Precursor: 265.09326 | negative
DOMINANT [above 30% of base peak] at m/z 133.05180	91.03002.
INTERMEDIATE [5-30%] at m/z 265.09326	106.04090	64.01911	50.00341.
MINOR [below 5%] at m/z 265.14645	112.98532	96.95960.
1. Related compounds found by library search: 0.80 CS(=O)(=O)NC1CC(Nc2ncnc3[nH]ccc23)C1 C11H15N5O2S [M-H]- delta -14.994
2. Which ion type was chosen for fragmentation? [M-H]-
3. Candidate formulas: C6H14F4N4O3 (+1.3 ppm), C12H15FN4S (+1.5 ppm), C11H22O3S2 (-1.9 ppm), C11H14N4O4 (-3.6 ppm); 9 CHNOPSFCl formulas within 5 ppm
4. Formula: C11H14N4O4
5. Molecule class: Nucleosides, nucleotides, and analogues / Pyrrolopyrimidine nucleosides and nucleotides
6. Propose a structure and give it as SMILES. Nc1ncnc2c1ccn2C1OC(CO)C(O)C1O
7. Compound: tubercidin
8. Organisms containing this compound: Streptomyces tubercidicus, Plectonema radiosum and 2 more
9. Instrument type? Orbitrap ID-X, MSn scans merged into one pseudo-MS2
10. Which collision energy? stepped or merged NCE 20/30/40/60
